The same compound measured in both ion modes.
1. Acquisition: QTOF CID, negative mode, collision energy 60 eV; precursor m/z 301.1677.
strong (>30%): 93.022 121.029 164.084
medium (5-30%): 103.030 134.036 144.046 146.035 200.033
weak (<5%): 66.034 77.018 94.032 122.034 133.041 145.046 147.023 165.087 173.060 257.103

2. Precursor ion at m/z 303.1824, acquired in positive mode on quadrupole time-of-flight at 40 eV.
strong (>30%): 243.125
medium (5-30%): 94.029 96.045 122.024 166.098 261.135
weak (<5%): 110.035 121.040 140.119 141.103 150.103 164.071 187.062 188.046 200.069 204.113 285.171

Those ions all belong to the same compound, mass 302.1750 from 301.1677 as [M-H]-, 302.1751 from 303.1824 as [M+H]+.
From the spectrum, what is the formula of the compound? C16H22N4O2
Determine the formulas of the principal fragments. from the [M-H]- precursor, 200.033 C9H4N4O2-; 164.084 C8H10N3O-; 144.046 C9H6NO-; 134.036 C6H4N3O-; 103.030 C6H3N2-
What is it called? N-(3-butyl-1H-pyrazol-5-yl)-5-(propan-2-yloxy)pyridine-3-carboxamide
Q: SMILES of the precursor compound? CCCCc1cc(NC(=O)c2cncc(OC(C)C)c2)[nH]n1
